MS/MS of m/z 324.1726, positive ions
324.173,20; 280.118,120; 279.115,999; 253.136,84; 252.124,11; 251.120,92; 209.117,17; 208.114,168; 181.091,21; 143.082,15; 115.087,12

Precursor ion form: [M+H]+
Which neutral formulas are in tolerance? C13H23F2N3O4 (-1.0 ppm), C16H22FN3O3 (+2.5 ppm), C14H24F3N3S (+3.2 ppm), C11H22F5N3O2 (+6.5 ppm), C16H25ClF3N (+7.9 ppm); 29 CHNOPSFCl formulas within 10 ppm
Formula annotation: C16H22FN3O3
Putative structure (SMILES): CCNC(=O)NC(=O)C(C)N1CCOC(c2cccc(F)c2)C1
Compound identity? 3-ethyl-1-{2-[2-(3-fluorophenyl)morpholin-4-yl]propanoyl}urea
Instrument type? Bruker timsTOF Pro 2
Collision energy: 20 eV
CCS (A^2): 179.5
